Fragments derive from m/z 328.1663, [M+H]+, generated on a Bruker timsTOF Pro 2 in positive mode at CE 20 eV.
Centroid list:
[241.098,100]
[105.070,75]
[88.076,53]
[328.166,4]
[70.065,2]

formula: C18H21N3O3
fragments: 241.098 C14H13N2O2+; 105.070 C8H9+; 88.076 C4H10NO+
groups: alcohol, urea, benzene ring, pyridine, pyrrolidine
smiles: Cc1ccc(Cn2cccc(NC(=O)N3CCC(O)C3)c2=O)cc1
